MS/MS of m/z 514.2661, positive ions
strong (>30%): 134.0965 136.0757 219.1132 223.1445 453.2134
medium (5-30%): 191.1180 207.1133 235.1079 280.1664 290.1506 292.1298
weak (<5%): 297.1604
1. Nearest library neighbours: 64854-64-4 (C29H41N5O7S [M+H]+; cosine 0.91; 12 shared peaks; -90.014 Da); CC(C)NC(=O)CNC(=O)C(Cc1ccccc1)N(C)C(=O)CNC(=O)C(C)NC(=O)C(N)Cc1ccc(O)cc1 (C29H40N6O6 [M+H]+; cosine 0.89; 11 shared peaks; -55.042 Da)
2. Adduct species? [M+H]+
3. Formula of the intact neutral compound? C26H35N5O6
4. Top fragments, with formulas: 453.2134 C24H29N4O5+; 290.1506 C15H20N3O3+; 280.1664 C14H22N3O3+; 223.1445 C12H19N2O2+; 219.1132 C12H15N2O2+; 191.1180 C11H15N2O+; 136.0757 C8H10NO+; 134.0965 C9H12N+
5. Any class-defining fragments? 136.0757 = tyrosine immonium
6. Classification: Carboxylic acids and derivatives / Amino acids, peptides, and analogues
7. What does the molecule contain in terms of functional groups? amide, phenol, alcohol, primary amine, benzene ring
8. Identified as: DAMGO
9. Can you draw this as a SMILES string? CC(NC(=O)C(N)Cc1ccc(O)cc1)C(=O)NCC(=O)N(C)C(Cc1ccccc1)C(=O)NCCO
10. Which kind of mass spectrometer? Orbitrap ID-X
11. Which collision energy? NCE 20%
